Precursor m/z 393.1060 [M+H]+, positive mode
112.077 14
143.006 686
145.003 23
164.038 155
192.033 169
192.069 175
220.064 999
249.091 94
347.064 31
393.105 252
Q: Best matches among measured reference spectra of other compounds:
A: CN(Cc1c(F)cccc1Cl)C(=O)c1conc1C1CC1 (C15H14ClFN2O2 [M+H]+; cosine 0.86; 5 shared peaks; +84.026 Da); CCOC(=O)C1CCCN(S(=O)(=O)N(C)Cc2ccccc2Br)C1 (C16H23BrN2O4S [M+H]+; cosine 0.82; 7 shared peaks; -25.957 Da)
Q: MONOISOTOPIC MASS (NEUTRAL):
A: 392.0973
Q: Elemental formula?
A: C16H22ClFN2O4S
Q: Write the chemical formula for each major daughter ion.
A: 220.064 C8H14NO4S+, 192.069 C7H14NO3S+, 143.006 C7H5ClF+
Q: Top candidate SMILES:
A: CCOC(=O)C1CCCN(S(=O)(=O)N(C)Cc2c(F)cccc2Cl)C1
Q: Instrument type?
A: Bruker timsTOF Pro 2
Q: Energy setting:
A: 20 eV
